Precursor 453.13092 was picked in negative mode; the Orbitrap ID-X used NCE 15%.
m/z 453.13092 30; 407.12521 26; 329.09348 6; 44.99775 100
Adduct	[M+HCOO]-
Candidate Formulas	C15H30Cl2O8 (+2.3 ppm), C17H27Cl2FN4S (+2.4 ppm), C21H25ClO6 (-3.1 ppm), C17H20F4N2O5 (+4.6 ppm), C14H25ClN6O4S (-4.7 ppm); 95 CHNOPSFCl formulas within 5 ppm
Formula	C21H25ClO6
Class	Organooxygen compounds / Carbohydrates and carbohydrate conjugates
Smiles	CCOc1ccc(Cc2cc(C3OC(CO)C(O)C(O)C3O)ccc2Cl)cc1
Name	Dapagliflozin
